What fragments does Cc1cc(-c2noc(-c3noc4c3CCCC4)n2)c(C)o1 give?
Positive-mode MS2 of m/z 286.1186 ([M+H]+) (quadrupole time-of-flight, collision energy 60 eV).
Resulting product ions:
large (> 30 %): 77.0398 [C6H5+] 79.0555 [C6H7+] 110.0619 [C6H8NO+] 130.0660 131.0692 146.0701 160.0887 172.0836
